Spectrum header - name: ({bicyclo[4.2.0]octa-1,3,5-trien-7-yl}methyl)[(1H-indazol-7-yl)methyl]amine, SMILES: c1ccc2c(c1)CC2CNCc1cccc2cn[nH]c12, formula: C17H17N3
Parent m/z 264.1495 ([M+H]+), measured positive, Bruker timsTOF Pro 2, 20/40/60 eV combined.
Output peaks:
77.0390   12.2 (C6H5+)
103.0550   3.0 (C8H7+)
104.0508   5.4
115.0550   2.8 (C9H7+)
117.0709   3.8 (C9H9+)
131.0614   100.0 (C8H7N2+)
264.1499   3.1 (C17H18N3+)
Collision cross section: 161.9
